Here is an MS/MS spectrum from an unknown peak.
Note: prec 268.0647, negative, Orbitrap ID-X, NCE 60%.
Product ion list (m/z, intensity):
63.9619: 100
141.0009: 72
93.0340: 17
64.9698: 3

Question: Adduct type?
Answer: [M-H]-
Question: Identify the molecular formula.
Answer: C12H15NO4S
Question: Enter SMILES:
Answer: O=C(O)C1CCCCN1S(=O)(=O)c1ccccc1
